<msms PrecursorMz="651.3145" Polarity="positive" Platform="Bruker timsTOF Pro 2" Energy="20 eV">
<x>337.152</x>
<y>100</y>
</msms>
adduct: [2M+Na]+
formula: C18H22N2O3
